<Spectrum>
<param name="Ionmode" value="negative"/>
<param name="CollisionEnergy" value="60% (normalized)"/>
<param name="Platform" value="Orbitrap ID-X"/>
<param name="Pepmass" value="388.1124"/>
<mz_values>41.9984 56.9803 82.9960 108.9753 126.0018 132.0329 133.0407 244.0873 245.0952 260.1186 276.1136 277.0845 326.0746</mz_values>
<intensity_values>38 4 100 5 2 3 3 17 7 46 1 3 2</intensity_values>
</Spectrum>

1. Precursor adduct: [M-H]-
2. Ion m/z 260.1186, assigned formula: C17H14N3-
3. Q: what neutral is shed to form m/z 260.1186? C5H4O2S
4. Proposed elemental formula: C22H19N3O2S
5. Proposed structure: CC(C)c1ccc(NC(=O)c2cccs2)c(-c2nc3ccccc3[nH]c2=O)c1
